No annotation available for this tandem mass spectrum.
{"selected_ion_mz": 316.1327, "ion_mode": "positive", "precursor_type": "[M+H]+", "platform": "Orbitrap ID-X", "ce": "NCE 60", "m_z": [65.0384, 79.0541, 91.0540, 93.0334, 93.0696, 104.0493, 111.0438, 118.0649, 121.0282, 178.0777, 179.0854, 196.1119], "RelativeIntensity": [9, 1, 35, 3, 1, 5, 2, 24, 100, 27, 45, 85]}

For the [M+H]+ case the neutral comes to 316.1327 - 1.0073 = 315.1254 Da.
There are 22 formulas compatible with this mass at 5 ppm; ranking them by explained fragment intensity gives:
C11H15F2N7O2 -0.3 ppm, 100%
C21H17NO2 -1.6 ppm, 100%
C12H19FN5O2P -2.0 ppm, 100%
C13H21N3O4S +0.5 ppm, 79%
C14H14FN7O +3.3 ppm, 70%
Parsimony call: C21H17NO2 (-1.6 ppm, RDBE 14) beats C11H15F2N7O2, which covers the fragments equally but needs more heteroatom kinds.
The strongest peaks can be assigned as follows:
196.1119 C14H14N+, loss of C7H4O2
179.0854 C14H11+, loss of C7H7NO2
178.0777 C14H10+, loss of C7H8NO2
121.0282 C7H5O2+, loss of C14H13N
91.0540 C7H7+, loss of C14H11NO2; benzyl/tropylium
Parts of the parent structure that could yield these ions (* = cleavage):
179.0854 *C(c1ccccc1)C(*)c1ccccc1
178.0777 *C(c1ccccc1)C(*)c1ccccc1
We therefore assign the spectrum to Oc1ccccc1C1=NC(c2ccccc2)C(c2ccccc2)O1, a compound of formula C21H17NO2.
